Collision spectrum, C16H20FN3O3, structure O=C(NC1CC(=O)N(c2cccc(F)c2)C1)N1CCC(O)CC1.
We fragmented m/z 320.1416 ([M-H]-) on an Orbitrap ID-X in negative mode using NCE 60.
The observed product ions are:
dominant [above 30% of base peak]: m/z 41.9980, 177.0460
intermediate [5-30%]: m/z 176.0509, 134.0403, 110.0406, 52.0187
minor [below 5%]: m/z 95.0296, 100.0761, 149.0513, 98.0603, 41.0029
